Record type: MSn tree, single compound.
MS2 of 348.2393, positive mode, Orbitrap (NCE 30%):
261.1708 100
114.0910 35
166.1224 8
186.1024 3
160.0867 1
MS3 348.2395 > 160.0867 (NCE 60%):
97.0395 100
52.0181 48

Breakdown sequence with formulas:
C18H30N5O2+ -(C9H20N2O2)-> C9H10N3+
Adduct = [M+H]+
Formula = C18H29N5O2
Smiles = CN(CCN1CCOCC1)C(=O)C1CCC(Nc2cnccn2)CC1
